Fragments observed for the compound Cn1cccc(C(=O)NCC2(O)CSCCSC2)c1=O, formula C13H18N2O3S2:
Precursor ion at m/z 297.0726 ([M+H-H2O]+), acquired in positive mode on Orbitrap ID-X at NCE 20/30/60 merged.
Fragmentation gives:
strong (>30%): 145.0137 [C6H9S2+]
medium (5-30%): 61.0103 [C2H5S+] 85.0103 [C4H5S+] 99.0259 [C5H7S+] 116.9824 [C4H5S2+] 136.0392 [C7H6NO2+] 297.0728 [C13H17N2O2S2+]
weak (<5%): 79.0208 84.0024 [C4H4S+] 96.0441 [C5H6NO+] 104.9824 [C3H5S2+] 111.0261 [C6H7S+] 165.0657 [C8H9N2O2+] 205.0973 [C11H13N2O2+]
